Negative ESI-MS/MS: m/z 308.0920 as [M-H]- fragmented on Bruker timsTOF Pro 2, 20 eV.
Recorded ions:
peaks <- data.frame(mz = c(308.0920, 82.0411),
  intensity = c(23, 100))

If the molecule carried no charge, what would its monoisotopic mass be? 309.0993
Which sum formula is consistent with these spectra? C13H16ClN5O2
For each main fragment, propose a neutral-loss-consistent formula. 82.0411 C3H4N3-
Proposed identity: 5-chloro-6-ethoxy-N-[2-(3-methyl-4H-1,2,4-triazol-4-yl)ethyl]pyridine-3-carboxamide
Translate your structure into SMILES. CCOc1ncc(C(=O)NCCn2cnnc2C)cc1Cl
